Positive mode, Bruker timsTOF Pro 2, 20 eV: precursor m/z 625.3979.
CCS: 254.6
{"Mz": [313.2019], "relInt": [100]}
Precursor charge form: [2M+H]+. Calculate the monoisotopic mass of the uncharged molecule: 312.1950. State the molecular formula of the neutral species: C18H24N4O. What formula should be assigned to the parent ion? C36H49N8O2+.
